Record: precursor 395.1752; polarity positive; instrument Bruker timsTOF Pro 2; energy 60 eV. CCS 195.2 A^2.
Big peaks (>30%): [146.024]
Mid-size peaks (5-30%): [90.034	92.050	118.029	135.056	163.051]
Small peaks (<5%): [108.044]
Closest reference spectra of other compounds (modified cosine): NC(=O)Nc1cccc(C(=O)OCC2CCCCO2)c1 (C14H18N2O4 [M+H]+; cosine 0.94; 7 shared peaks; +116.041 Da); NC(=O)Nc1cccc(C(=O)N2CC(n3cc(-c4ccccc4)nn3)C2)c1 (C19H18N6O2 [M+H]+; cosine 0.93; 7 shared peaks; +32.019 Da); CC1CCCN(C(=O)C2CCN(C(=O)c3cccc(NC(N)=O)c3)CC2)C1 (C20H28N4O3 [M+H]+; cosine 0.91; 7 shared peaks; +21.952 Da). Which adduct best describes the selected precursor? [M+H]+. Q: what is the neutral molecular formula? C18H26N4O4S. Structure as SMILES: C1CCCC1NS(=O)(=O)C1CCCN(C(=O)c2cccc(NC(N)=O)c2)C1.
